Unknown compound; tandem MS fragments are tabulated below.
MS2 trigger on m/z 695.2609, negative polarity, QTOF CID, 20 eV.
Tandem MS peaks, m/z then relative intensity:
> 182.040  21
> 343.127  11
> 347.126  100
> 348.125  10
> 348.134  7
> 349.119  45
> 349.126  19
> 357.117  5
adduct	[2M-H]-
formula	C17H21ClN4O2
smiles	O1CCC(NC(=O)Nc2cc(CCC)nn2C)c2cccc(Cl)c21
